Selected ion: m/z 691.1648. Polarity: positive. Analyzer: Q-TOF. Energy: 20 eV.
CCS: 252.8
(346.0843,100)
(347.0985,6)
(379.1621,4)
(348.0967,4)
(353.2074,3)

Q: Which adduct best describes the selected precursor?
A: [2M+H]+
Q: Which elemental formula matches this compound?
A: C16H15N3O4S
